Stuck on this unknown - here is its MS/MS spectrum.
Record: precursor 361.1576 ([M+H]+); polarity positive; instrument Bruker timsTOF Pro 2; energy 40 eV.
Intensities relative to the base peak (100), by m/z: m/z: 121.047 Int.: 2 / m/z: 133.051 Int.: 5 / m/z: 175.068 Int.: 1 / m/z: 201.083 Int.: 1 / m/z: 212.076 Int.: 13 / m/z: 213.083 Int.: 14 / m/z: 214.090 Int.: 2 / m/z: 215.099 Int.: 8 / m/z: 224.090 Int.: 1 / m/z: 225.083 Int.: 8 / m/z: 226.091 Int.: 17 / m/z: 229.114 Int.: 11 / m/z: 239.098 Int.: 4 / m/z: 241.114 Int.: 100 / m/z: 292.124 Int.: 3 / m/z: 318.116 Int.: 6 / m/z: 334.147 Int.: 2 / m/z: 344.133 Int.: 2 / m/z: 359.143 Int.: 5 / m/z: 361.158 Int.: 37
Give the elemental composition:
C20H17FN6
Groups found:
aniline nitrogen; nitrile; benzene ring; piperidine; pyrimidine; aryl fluoride
Top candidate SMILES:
c1cc(N2CCC(c3nccc(-c4ccc(F)cc4)n3)CC2)nc(C#N)n1
